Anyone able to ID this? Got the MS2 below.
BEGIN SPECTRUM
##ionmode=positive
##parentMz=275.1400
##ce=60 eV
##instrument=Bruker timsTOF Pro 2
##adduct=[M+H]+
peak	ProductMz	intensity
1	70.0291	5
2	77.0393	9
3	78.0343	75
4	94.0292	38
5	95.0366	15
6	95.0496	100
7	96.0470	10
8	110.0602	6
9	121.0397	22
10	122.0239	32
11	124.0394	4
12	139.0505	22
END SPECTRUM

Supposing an [M+H]+ ion, M works out to 275.1400 - 1.0073 = 274.1327 Da.
Only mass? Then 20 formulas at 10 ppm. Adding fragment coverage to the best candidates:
C15H18N2O3 +3.6 ppm, 97%
C9H19N6O2P +7.3 ppm, 97%
C8H15FN8O2 +9.2 ppm, 97%
Tied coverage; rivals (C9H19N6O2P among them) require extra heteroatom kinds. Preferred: C15H18N2O3, +3.6 ppm, RDBE 8.
Consistent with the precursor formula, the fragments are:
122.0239 C6H4NO2+, loss of C9H15NO
121.0397 C6H5N2O+, loss of C9H14O2
95.0496 C6H7O+, loss of C9H12N2O2
94.0292 C5H4NO+, loss of C10H15NO2
78.0343 C5H4N+, loss of C10H15NO3
Candidate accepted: Cc1ccc(CN(C(=O)c2ccc(O)nc2)C(C)C)o1, C15H18N2O3.
